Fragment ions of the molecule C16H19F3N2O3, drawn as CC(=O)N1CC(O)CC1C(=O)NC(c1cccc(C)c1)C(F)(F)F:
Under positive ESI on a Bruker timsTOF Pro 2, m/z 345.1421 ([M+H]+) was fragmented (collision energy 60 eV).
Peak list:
68.0503:24 86.0608:100
